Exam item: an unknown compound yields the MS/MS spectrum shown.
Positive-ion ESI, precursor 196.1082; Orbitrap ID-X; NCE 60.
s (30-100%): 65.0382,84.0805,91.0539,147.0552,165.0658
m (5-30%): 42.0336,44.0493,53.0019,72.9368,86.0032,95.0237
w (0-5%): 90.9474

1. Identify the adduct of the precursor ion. [M+H]+
2. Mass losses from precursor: CH5N (methylamine) to 165.0658
3. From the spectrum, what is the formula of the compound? C9H13N3O2
4. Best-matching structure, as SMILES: CN1CCCC1c1cc(C(=O)O)n[nH]1
